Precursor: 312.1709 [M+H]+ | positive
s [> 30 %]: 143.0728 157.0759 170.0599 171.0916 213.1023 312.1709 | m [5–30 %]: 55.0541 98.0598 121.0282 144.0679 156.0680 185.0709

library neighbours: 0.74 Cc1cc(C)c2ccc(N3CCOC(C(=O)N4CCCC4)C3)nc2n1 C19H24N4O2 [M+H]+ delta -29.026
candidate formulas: C10H23ClFN7O (-0.1 ppm), C18H21N3O2 (+0.8 ppm), C11H21N9S (-1.4 ppm), C15H22FN3O3 (-2.9 ppm), C10H25N5O4S (+2.9 ppm); 13 CHNOPSFCl formulas within 5 ppm
formula: C18H21N3O2
smiles: O=C(C1CN(c2ccnc3ccccc23)CCO1)N1CCCC1
instrument: Orbitrap ID-X
collision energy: NCE 60%
